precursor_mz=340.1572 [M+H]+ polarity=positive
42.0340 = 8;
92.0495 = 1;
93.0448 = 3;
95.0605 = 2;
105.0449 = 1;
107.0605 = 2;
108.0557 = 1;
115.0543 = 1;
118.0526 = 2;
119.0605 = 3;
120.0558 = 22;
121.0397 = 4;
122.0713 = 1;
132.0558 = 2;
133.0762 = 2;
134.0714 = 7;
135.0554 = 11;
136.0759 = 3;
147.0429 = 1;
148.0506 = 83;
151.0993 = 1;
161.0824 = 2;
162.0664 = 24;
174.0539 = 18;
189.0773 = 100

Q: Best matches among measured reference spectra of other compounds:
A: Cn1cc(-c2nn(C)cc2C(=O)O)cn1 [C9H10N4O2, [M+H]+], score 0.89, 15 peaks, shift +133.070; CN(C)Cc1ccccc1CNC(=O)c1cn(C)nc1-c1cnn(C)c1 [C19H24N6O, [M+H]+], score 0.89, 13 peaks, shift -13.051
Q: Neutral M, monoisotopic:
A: 339.1495
Q: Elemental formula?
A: C18H18FN5O
Q: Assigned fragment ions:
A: 189.0773 C9H9N4O+; 174.0539 C8H6N4O+; 93.0448 C5H5N2+
Q: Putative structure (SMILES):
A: Cn1cc(-c2nn(C)cc2C(=O)Nc2ccc(F)c(C3CC3)c2)cn1
Q: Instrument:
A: Orbitrap ID-X
Q: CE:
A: NCE 60
